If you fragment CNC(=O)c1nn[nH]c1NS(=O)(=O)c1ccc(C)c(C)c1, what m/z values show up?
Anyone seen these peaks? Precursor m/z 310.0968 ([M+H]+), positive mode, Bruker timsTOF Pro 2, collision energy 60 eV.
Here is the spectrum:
high, > 30 %: 77.0392 [C6H5+],79.0553,103.0548 [C8H7+],105.0705 [C8H9+]
